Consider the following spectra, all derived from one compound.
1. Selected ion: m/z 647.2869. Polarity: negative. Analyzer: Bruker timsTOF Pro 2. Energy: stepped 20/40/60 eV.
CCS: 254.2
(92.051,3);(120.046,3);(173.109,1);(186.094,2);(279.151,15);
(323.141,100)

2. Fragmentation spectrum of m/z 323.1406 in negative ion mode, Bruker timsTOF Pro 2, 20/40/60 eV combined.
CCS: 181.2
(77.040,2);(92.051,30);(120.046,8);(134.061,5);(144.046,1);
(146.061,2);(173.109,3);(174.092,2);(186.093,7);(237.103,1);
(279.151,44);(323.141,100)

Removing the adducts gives 324.1471 from 647.2869 as [2M-H]-; 324.1479 from 323.1406 as [M-H]-.
formula	C19H20N2O3
fragments	from the [M-H]- precursor, 279.151 C18H19N2O-; 186.093 C12H12NO-; 134.061 C8H8NO-; 120.046 C7H6NO-; 92.051 C6H6N-
smiles	O=C(O)c1cccc(C(=O)N2CCCC(Nc3ccccc3)C2)c1
